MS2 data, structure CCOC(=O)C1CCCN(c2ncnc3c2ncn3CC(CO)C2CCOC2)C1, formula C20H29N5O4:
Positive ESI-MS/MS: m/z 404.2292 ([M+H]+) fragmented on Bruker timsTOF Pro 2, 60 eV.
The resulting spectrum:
strong (>30%): 137.047 174.079 [C8H8N5+] 202.110 [C10H12N5+] 230.104 [C11H12N5O+]
medium (5-30%): 81.070 [C6H9+] 119.036 [C5H3N4+] 148.063 [C6H6N5+] 162.078 [C7H8N5+] 212.094 [C11H10N5+] 248.115 [C11H14N5O2+] 276.146 [C13H18N5O2+] 290.162 [C14H20N5O2+] 302.161 [C15H20N5O2+] 330.193 [C17H24N5O2+] 358.188 [C18H24N5O3+] 376.200 [C18H26N5O4+]
weak (<5%): 185.083 [C10H9N4+]
CCS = 200.4
